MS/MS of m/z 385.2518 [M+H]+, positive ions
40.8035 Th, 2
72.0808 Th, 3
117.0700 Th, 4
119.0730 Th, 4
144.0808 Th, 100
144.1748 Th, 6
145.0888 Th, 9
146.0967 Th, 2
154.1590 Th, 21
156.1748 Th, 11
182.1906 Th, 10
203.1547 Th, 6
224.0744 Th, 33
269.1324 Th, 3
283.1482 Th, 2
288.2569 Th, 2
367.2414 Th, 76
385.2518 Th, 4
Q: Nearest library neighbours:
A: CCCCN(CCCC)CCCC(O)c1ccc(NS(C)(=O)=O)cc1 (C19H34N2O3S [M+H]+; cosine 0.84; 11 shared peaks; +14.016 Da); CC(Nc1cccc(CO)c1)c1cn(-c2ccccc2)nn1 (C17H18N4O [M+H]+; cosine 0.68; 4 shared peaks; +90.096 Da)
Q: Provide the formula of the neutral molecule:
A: C20H36N2O3S
Q: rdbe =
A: 4
Q: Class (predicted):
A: Phenylbutylamines
Q: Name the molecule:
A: Ibutilide
Q: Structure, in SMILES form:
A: c1cc(C(O)CCCN(CC)CCCCCCC)ccc1NS(C)(=O)=O
Q: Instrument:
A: Orbitrap ID-X
Q: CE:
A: NCE 30%
